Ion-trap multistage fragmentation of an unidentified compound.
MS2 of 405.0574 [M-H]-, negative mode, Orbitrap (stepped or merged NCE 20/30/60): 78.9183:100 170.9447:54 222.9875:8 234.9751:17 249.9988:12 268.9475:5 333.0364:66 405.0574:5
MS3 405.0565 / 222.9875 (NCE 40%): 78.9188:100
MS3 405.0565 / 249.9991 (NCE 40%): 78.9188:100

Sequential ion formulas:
C17H18BrN4O3-, minus C7H9NO3 gives C10H9BrN3-
Composition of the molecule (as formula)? C17H19BrN4O3. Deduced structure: CC(Oc1ccc(Br)cc1)C(=O)Nc1cnn(CC(=O)NC2CC2)c1.
